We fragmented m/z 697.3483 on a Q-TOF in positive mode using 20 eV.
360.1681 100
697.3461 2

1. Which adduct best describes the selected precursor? [2M+Na]+
2. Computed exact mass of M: 337.1790
3. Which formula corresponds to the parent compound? C20H23N3O2
